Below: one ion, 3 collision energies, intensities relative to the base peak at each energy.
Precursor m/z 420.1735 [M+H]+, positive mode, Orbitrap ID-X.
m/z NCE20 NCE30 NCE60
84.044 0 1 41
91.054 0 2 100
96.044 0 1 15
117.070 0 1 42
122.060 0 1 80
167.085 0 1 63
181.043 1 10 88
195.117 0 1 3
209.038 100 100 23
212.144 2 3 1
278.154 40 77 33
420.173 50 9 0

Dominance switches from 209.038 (C9H9N2O2S+) to 91.054 (C7H7+) across the collision energy range.
FRAGMENTS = 278.154 C19H20NO+, 209.038 C9H9N2O2S+, 181.043 C8H9N2OS+, 167.085 C13H11+, 117.070 C9H9+, 96.044 C5H6NO+, 91.054 C7H7+, 84.044 C4H6NO+
FORMULA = C24H25N3O2S
SMILES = Cc1cnc2n(c1=O)C(CC(=O)NCCC(c1ccccc1)c1ccccc1)CS2
